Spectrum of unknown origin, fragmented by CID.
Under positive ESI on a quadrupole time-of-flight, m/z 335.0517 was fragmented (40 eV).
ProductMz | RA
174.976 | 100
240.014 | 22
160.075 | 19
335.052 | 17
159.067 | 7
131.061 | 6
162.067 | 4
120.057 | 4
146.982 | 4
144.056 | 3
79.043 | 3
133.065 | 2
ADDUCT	[M+H]+
PRECURSOR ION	C15H10ClF2N4O+
FORMULA	C15H9ClF2N4O
RDBE	12
SMILES	O=C(Nc1ccnn1-c1ccncc1)c1ccc(F)c(Cl)c1F
